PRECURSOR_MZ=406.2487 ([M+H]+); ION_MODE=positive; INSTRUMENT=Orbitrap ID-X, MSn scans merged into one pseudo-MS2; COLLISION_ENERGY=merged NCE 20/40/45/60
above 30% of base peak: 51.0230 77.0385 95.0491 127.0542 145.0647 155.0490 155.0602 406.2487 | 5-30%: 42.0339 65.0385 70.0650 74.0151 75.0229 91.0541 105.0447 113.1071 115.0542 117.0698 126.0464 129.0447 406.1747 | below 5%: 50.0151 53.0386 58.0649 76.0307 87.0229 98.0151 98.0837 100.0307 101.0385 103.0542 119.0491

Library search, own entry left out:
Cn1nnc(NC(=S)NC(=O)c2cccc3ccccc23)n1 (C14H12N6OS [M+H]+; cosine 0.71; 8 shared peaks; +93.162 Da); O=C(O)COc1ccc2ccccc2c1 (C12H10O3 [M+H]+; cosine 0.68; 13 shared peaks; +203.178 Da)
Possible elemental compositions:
C25H31N3O2 (-0.5 ppm), C12H30F3N9O3 (-2.3 ppm), C18H36FN5S2 (+4.5 ppm), C23H36NO3P (-4.6 ppm); 23 CHNOPSFCl formulas within 5 ppm
Give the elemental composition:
C25H31N3O2
Major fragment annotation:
155.0490 C11H7O+, 145.0647 C10H9O+, 127.0542 C10H7+, 77.0385 C6H5+, 51.0230 C4H3+
Key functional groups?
amide, tertiary amine, benzene ring, piperidine, piperazine, alkyne
Give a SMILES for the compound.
CN1CCN(CC#CCOC2CCN(C(=O)c3cccc4ccccc34)CC2)CC1
